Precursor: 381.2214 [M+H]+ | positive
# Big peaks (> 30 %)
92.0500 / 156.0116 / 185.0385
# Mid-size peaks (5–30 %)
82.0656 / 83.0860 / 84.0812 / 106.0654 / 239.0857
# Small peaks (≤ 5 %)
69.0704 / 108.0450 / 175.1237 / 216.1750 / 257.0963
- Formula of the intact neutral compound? C20H32N2O3S
- Determine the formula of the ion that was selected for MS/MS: C20H33N2O3S+
- What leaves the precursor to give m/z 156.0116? C14H27NO
- Give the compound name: 1-(3-{[3-(propan-2-yl)cyclohexyl]amino}benzenesulfonyl)piperidin-4-ol
- What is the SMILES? C1(O)CCN(S(=O)(=O)c2cccc(NC3CCCC(C(C)C)C3)c2)CC1
- Instrument: Bruker timsTOF Pro 2
- Collision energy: 40 eV
- CCS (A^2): 200.5
